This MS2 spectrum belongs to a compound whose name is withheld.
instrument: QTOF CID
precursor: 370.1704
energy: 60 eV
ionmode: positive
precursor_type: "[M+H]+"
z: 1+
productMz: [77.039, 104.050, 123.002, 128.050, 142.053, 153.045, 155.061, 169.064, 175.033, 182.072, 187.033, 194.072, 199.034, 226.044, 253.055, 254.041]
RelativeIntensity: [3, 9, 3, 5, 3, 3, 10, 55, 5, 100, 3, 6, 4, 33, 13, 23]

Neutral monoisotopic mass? 369.1623. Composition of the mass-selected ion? C19H24N5OS+. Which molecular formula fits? C19H23N5OS. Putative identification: N-(1-aminohexan-2-yl)-2-(1-phenyl-1H-pyrazol-4-yl)-1,3-thiazole-4-carboxamide. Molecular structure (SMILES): CCCCC(CN)NC(=O)c1csc(-c2cnn(-c3ccccc3)c2)n1.
